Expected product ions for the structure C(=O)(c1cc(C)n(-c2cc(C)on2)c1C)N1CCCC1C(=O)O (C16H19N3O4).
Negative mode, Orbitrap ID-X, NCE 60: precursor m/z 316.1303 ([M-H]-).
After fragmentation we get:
40.0188 10 C2H2N-
41.0028 6 C2HO-
64.0187 2 C4H2N-
65.9980 2 C3NO-
82.0293 100 C4H4NO-
114.0555 10 C5H8NO2-
131.0609 2 C8H7N2-
159.0556 4 C9H7N2O-
